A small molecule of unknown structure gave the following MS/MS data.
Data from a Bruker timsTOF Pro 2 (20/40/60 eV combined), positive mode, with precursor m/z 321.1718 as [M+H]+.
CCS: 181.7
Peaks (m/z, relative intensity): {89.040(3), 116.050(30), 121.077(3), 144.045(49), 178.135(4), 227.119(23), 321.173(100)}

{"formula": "C19H20N4O", "smiles": "n1ccc(N2CCN(C(=O)c3ccc4[nH]ccc4c3)CC2C)cc1", "name": "5-[3-methyl-4-(pyridin-4-yl)piperazine-1-carbonyl]-1H-indole"}
